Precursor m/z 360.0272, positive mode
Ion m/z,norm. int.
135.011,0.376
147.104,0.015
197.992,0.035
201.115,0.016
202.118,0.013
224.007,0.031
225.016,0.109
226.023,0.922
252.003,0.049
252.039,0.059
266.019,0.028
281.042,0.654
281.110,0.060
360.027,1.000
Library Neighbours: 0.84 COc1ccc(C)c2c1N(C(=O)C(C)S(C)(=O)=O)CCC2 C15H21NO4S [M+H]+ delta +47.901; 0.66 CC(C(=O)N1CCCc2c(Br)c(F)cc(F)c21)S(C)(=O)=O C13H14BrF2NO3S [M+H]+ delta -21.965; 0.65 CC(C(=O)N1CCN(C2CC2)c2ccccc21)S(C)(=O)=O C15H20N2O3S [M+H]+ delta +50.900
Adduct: [M+H]+
Formula: C14H18BrNO3S
Fragments: 281.110 C14H19NO3S+; 281.042 C13H16BrNO+; 252.039 C12H15BrN+; 226.023 C10H13BrN+; 135.011 C4H7O3S+
Neutral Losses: Br (a bromine radical) to 281.110
Smiles: Cc1c(Br)ccc2c1N(C(=O)C(C)S(C)(=O)=O)CCC2
Name: 1-(7-bromo-8-methyl-1,2,3,4-tetrahydroquinolin-1-yl)-2-methanesulfonylpropan-1-one
Instrument: Bruker timsTOF Pro 2
Collision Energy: 20 eV
Ccs: 167.5
